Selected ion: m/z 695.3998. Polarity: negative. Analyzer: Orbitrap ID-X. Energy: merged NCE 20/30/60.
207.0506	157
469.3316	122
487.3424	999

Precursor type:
[M+HCOO]-
Which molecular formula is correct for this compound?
C36H58O10
Formula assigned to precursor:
C37H59O12-
MS2 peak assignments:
487.3424 C30H47O5-, 469.3316 C30H45O4-, 207.0506 C7H11O7-
Superclass/class:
Prenol lipids / Terpene glycosides
What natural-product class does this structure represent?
Terpenoids / Triterpenoids
Please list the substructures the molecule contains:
ester; alcohol; glycoside
Proposed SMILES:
CC1CCC2(C(=O)OC3OC(CO)C(O)C(O)C3O)CCC3(C)C(=CCC4C5(C)CC(O)C(O)C(C)(C)C5CCC43C)C2C1(C)O
Structure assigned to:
Rosamultin
Which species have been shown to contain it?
Rubus ellipticus, Rosa laevigata, Potentilla erecta, among others
